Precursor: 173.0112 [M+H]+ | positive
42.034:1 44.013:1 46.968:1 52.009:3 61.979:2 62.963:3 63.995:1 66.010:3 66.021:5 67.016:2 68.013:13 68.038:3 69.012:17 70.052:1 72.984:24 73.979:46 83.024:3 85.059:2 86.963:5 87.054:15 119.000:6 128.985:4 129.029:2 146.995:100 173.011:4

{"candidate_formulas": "C6H5ClN2O2 (-0.2 ppm), C5H5N2O3P (+0.8 ppm)", "formula": "C6H5ClN2O2", "fragments": "146.995 C4H4ClN2O2+; 128.985 C4H2ClN2O+; 119.000 C3H4ClN2O+; 66.021 C3H2N2+", "class": "Organooxygen compounds / Ethers", "smiles": "Clc1cc2c(nn1)OCCO2", "instrument": "Orbitrap ID-X", "collision_energy": "NCE 60%"}
